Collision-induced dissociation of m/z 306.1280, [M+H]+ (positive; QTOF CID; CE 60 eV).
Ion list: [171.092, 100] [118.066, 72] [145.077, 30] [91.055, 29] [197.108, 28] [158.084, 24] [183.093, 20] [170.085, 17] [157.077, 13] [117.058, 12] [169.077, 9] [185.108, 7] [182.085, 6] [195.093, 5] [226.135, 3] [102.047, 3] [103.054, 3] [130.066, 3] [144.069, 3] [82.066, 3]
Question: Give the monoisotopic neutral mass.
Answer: 305.1198
Question: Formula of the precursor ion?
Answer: C15H20N3O2S+
Question: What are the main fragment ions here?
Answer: 197.108 C13H13N2+; 183.093 C12H11N2+; 171.092 C11H11N2+; 170.085 C11H10N2+; 158.084 C10H10N2+; 157.077 C10H9N2+; 145.077 C9H9N2+; 118.066 C8H8N+
Question: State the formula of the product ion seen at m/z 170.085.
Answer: C11H10N2+
Question: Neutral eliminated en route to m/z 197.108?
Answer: C2H7NO2S
Question: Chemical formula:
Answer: C15H19N3O2S
Question: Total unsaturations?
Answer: 8
Question: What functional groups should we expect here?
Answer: sulfonamide, benzene ring, piperidine, imidazole
Question: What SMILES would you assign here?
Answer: CS(=O)(=O)N1CCCC(c2nc(-c3ccccc3)c[nH]2)C1
